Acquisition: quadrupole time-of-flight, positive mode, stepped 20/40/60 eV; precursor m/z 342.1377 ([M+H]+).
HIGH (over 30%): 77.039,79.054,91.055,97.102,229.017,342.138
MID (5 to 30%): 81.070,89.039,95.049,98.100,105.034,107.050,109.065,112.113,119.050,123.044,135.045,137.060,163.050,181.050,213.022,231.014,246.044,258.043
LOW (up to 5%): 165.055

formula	C16H23NO5S
smiles	COc1ccc(CC(=O)O)cc1S(=O)(=O)N1CCCC1C(C)C
